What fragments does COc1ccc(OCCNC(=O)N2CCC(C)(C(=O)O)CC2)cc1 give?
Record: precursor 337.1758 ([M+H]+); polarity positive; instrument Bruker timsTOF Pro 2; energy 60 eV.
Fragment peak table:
STRONG: 79.0543 [C6H7+],81.0700 [C6H9+],82.0651 [C5H8N+],98.0967 [C6H12N+],99.0554 [C4H7N2O+]. MEDIUM: 67.0540 [C5H7+],69.0697 [C5H9+],71.0491 [C4H7O+],74.0233,77.0387 [C6H5+],95.0490 [C6H7O+],96.0814 [C6H10N+],124.0761 [C7H10NO+],142.0862 [C7H12NO2+],167.1185 [C9H15N2O+],213.1243 [C10H17N2O3+].
CCS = 185.9
